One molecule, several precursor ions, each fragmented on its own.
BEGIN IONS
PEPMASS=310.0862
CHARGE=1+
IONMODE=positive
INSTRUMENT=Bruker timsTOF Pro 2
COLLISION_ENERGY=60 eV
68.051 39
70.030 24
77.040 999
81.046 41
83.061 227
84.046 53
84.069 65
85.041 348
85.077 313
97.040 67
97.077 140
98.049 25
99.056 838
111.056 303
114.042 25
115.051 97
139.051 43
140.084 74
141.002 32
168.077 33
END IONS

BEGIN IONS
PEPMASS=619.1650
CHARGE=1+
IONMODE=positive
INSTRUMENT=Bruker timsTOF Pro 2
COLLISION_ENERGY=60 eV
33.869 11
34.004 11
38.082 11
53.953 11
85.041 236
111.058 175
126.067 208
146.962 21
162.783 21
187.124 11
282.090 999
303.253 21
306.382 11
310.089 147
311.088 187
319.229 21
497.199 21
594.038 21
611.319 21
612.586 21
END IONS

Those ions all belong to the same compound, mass 309.0789 from 310.0862 as [M+H]+; 309.0789 from 619.1650 as [2M+H]+.
FORMULA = C13H15N3O4S
FRAGMENTS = from the [2M+H]+ precursor, 282.090 C12H16N3O3S+; 126.067 C5H8N3O+; 85.041 C3H5N2O+
SMILES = O=C1NCC2CN(S(=O)(=O)c3ccccc3)CCN2C1=O
